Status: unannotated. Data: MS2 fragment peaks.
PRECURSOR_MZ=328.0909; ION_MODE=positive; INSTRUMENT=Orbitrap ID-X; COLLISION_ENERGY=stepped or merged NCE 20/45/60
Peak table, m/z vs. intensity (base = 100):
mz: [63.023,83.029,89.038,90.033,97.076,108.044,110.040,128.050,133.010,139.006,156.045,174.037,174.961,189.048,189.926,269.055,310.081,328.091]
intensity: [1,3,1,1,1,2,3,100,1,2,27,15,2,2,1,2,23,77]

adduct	[M+H]+
neutral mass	327.0842
precursor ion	C17H15FN3OS+
fragments	310.081 C17H13FN3S+, 174.037 C10H8NS+, 110.040 C6H5FN+
neutral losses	H2O (water) to 310.081
formula	C17H14FN3OS
rdbe	12
groups	amide; benzene ring; pyridine; thiazole; aryl fluoride
smiles	c1c(NC(=O)c2cc(C)c(F)cn2)cccc1-c1csc(C)n1
name	5-Fluoro-4-methyl-N-[3-(2-methyl-1,3-thiazol-4-yl)phenyl]pyridine-2-carboxamide
